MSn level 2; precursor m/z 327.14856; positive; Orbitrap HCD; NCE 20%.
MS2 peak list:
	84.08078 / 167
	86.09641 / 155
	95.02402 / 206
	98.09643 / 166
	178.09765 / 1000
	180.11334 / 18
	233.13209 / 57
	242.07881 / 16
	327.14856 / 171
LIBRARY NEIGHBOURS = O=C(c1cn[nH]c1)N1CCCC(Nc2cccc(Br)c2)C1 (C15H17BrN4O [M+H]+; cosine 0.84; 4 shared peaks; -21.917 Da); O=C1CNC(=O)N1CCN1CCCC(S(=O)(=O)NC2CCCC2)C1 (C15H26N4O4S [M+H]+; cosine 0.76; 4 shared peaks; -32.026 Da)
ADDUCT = [M+H]+
NEUTRAL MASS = 326.1413
FORMULA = C14H22N4O3S
PRECURSOR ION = C14H23N4O3S+
FRAGMENTS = 233.13209 C10H21N2O2S+, 178.09765 C9H12N3O+, 95.02402 C4H3N2O+, 86.09641 C5H12N+, 84.08078 C5H10N+
SMILES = O=C(c1cn[nH]c1)N1CCC(S(=O)(=O)N2CCCCC2)CC1
